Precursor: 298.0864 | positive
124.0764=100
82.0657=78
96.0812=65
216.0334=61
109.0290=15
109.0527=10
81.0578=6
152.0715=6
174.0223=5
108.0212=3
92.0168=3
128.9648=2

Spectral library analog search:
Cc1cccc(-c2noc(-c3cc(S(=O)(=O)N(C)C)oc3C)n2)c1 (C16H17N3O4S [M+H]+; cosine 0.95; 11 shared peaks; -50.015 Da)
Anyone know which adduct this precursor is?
[M+H]+
Formula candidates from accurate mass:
C12H15N3O4S (+2.7 ppm), C9H14ClF2N5O2 (-4.3 ppm), C7H15F4N3O3S (+7.1 ppm); 43 CHNOPSFCl formulas within 10 ppm
Best-fit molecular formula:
C12H15N3O4S
Main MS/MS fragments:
174.0223 C6H8NO3S+
Give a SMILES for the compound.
C1CC1c1noc(-c2cc(S(=O)(=O)N(C)C)oc2C)n1
Instrument:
Bruker timsTOF Pro 2
Energy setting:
40 eV
CCS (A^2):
172.2
